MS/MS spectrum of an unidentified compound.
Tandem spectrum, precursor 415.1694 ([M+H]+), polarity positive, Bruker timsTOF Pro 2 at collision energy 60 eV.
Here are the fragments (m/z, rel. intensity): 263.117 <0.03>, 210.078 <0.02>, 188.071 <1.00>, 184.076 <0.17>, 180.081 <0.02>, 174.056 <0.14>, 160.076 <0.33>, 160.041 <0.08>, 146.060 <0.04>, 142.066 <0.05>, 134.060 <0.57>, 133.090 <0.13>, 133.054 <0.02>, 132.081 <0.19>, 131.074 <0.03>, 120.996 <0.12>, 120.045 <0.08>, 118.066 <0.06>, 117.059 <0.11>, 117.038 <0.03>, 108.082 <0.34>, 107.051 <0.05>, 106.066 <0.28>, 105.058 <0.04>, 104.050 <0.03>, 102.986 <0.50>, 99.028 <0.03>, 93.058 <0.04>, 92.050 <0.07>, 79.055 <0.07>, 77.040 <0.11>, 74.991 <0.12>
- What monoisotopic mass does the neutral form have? 414.1613
- Give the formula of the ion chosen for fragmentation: C22H27N2O4S+
- Annotate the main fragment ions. 188.071 C11H10NO2+; 134.060 C8H8NO+; 102.986 C3H3O2S+
- What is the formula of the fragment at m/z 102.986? C3H3O2S+
- What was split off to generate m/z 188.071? C11H17NO2S
- From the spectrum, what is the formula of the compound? C22H26N2O4S
- What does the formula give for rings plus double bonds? 11
- Groups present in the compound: amide; benzene ring
- Elucidated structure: Cc1ccc(C(=O)Nc2ccccc2)cc1NC(=O)CCS(=O)(=O)C1CCCC1
